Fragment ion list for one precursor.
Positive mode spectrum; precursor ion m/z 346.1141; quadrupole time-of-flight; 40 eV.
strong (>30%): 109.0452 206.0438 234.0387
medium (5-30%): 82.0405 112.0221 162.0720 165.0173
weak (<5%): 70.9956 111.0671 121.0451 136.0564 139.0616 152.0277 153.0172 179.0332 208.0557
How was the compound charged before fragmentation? [M+H]+
Q: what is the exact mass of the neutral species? 345.1060
Assign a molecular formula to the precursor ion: C16H17FN5OS+
Do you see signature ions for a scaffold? 109.0452 = fluorobenzyl
Assigned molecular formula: C16H16FN5OS
Calc. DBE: 11
Structure, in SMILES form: C(c1ccc(F)cc1)c1nc(C)c(C(=O)N(C)Cc2nnc[nH]2)s1
